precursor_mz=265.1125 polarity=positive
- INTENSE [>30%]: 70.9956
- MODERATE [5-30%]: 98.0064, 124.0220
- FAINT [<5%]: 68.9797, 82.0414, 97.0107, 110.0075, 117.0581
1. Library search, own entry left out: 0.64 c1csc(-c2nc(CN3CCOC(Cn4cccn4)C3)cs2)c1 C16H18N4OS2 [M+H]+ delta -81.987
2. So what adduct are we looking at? [M+H]+
3. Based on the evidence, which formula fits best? C12H16N4OS
4. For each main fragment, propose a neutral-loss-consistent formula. 124.0220 C6H6NS+; 98.0064 C4H4NS+
5. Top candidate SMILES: COC(C)c1nc(Cn2cc(C3CC3)nn2)cs1
6. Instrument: Bruker timsTOF Pro 2
7. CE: 60 eV
8. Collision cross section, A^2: 163.3
